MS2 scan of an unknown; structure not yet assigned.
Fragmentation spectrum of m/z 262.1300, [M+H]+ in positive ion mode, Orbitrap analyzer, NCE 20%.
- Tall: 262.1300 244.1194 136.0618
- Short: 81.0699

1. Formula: C12H15N5O2
2. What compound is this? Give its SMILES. O=C(O)C1CCC(Nc2nccn3cnnc23)CC1
